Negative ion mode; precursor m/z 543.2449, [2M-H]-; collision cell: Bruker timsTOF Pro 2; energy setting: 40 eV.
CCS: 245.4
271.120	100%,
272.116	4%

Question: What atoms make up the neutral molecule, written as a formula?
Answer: C14H16N4O2
Question: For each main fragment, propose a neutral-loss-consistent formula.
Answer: 271.120 C14H15N4O2-
